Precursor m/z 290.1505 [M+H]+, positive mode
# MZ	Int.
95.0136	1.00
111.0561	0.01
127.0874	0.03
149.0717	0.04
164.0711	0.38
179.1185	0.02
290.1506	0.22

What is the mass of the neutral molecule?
289.1426
What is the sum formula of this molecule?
C15H19N3O3
Precursor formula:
C15H20N3O3+
Determine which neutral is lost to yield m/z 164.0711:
C6H10N2O
Note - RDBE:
8
Please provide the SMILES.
COc1c(C2CCCN2C(=O)c2ccoc2)c(C)nn1C
Substance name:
4-[1-(furan-3-carbonyl)pyrrolidin-2-yl]-5-methoxy-1,3-dimethyl-1H-pyrazole
Instrument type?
Bruker timsTOF Pro 2
Energy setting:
20/40/60 eV combined
CCS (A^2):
164.8
